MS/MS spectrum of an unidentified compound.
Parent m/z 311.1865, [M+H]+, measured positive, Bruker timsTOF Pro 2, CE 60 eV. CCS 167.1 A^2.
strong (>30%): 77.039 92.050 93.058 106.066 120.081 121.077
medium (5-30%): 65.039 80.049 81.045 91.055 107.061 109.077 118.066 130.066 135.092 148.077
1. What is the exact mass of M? 310.1794
2. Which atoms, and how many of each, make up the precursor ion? C18H23N4O+
3. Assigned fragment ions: 120.081 C8H10N+; 106.066 C7H8N+; 93.058 C6H7N+; 92.050 C6H6N+; 77.039 C6H5+
4. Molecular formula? C18H22N4O
5. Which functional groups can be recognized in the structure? amide, pyridine, pyrazole
6. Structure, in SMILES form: O=C(CCCc1cccnc1)N1CCn2nc(C3CC3)cc2C1
